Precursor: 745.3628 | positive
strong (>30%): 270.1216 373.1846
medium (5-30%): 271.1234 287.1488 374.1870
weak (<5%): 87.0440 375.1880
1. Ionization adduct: [2M+H]+
2. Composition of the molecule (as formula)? C17H23F3N4O2
3. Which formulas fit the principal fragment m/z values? 373.1846 C17H24F3N4O2+; 270.1216 C13H15F3N3+
4. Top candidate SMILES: c1cnc(N2CC3CCC(NC(=O)CCOC)CC3C2)nc1C(F)(F)F
5. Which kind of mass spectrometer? Bruker timsTOF Pro 2
6. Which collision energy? stepped 20/40/60 eV
7. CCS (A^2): 258.7
